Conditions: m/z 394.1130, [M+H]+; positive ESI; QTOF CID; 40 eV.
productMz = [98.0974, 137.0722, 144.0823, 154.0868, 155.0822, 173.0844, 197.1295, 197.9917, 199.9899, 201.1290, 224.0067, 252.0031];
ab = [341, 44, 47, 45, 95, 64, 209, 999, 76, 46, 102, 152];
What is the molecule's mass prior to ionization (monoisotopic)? 393.1052
What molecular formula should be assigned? C18H24BrN3O2
What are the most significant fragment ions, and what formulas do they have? 252.0031 C11H11BrNO+; 224.0067 C10H11BrN+; 197.9917 C8H9BrN+; 197.1295 C10H17N2O2+; 173.0844 C11H11NO+; 155.0822 C7H11N2O2+; 144.0823 C10H10N+; 98.0974 C6H12N+
Annotated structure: Cc1cc(N2CC(C(=O)N3CCC(N)CC3C)CC2=O)ccc1Br
